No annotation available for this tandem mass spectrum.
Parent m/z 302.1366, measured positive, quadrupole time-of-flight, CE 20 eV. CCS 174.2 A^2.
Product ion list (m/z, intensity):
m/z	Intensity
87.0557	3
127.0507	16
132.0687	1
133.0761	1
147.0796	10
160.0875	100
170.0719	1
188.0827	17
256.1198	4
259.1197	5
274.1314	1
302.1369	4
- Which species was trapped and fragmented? [M+H]+
- Loss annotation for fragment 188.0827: C3H6N4O
- So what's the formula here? C13H15N7O2
- Compute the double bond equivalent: 10
- Predicted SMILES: Cc1nnnn1-c1cccc(NCC(=O)N2CCNC2=O)c1
